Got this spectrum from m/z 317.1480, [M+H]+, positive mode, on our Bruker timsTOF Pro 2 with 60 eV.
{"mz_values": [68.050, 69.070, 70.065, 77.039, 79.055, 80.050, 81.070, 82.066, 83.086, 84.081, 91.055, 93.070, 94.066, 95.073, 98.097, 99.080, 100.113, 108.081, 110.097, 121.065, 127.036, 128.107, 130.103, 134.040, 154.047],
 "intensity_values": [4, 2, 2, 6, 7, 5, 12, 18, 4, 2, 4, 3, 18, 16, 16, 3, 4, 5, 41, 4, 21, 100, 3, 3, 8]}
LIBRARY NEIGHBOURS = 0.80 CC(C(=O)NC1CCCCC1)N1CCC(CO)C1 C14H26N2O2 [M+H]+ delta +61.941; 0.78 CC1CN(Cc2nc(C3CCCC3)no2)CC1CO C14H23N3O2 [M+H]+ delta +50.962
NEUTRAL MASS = 316.1399
FORMULA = C15H19F3N2O2
FRAGMENTS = 128.107 C7H14NO+, 127.036 C7H5F2+, 110.097 C7H12N+, 94.066 C6H8N+, 82.066 C5H8N+
DIAGNOSTIC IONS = 77.039 = phenyl
SMILES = CC1(C)CN(CC(=O)Nc2ccccc2C(F)(F)F)CC1O
